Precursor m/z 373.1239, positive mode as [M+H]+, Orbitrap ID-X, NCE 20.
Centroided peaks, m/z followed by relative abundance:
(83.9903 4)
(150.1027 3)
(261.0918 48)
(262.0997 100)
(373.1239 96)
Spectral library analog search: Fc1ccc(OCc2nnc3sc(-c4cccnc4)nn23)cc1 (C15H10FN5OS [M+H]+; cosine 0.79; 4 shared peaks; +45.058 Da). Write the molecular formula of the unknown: C17H17FN6OS. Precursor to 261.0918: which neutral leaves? C6H5FO. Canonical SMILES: c1cc(OCc2nnc3sc(-c4cc(CC(C)C)[nH]n4)nn23)ccc1F.
